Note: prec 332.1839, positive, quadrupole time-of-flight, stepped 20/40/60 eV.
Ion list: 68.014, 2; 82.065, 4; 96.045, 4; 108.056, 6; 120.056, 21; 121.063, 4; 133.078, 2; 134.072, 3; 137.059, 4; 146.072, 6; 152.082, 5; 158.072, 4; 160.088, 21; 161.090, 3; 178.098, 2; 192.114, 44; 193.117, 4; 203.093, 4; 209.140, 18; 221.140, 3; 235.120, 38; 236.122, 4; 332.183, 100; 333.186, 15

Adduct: [M+H]+
Formula: C15H21N7O2
Smiles: CCn1nncc1C(=O)NCC1CC(OC)CN1c1ccncn1
